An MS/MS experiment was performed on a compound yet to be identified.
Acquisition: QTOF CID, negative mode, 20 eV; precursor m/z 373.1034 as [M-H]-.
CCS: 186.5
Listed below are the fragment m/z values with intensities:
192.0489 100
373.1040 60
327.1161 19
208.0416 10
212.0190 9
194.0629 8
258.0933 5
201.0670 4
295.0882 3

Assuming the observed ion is [M-H]-, M is 373.1034 + 1.0073 = 374.1107 Da.
Accurate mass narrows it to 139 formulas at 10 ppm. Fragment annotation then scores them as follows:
C19H19FN2O3S +1.7 ppm, 100%
C14H23ClN6S2 -2.0 ppm, 100%
C16H24Cl2N4S +2.1 ppm, 100%
C15H18N8S2 +2.9 ppm, 100%
Coverage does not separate C19H19FN2O3S from C15H18N8S2; the formula is C19H19FN2O3S (+1.7 ppm, RDBE 11).
So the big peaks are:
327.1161 C18H16FN2O3-, loss of CH2S
212.0190 C9H7FNO2S-, loss of C10H11NO
208.0416 C10H7FNO3-, loss of C9H11NS
194.0629 C10H9FNO2-, loss of C9H9NOS
192.0489 C10H10NOS-, loss of C9H8FNO2
Suggested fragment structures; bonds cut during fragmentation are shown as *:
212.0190 *SCN(*)C(=O)c1cc(F)ccc1OC
192.0489 *SCC(*)C(=O)Nc1cccc(C)c1
Solution: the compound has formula C19H19FN2O3S and SMILES COc1ccc(F)cc1C(=O)N1CSCC1C(=O)Nc1cccc(C)c1.
